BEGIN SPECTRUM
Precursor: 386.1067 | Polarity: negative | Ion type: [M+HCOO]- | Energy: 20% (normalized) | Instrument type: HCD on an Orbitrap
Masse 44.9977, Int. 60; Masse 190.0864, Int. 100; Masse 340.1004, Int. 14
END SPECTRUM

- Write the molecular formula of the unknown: C19H19NO3S
- Proposed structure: Cc1ccc(C(=O)NCC(O)c2cc(-c3ccco3)cs2)c(C)c1
